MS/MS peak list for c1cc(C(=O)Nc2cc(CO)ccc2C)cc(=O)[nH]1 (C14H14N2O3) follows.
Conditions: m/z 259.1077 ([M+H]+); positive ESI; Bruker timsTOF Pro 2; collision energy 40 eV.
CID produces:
226.075 5
223.087 10
197.074 4
168.083 5
166.066 5
146.061 7
122.024 100
94.030 83
